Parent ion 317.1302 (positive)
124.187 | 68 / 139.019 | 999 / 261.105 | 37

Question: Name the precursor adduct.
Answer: [M+H]+
Question: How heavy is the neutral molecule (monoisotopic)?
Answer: 316.1223
Question: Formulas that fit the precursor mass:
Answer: C17H17FN2O3 (+1.9 ppm), C10H25N2O5PS (+2.4 ppm), C17H17F5 (-6.7 ppm), C25H16 (-7.2 ppm), C12H26ClO5P (+7.2 ppm); 52 CHNOPSFCl formulas within 10 ppm
Question: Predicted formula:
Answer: C17H17FN2O3
Question: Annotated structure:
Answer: CC(C)NC(=O)c1ccc(NC(=O)c2ccc(O)cc2F)cc1
Question: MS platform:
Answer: Bruker timsTOF Pro 2
Question: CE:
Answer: 40 eV
Question: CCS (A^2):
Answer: 257.7
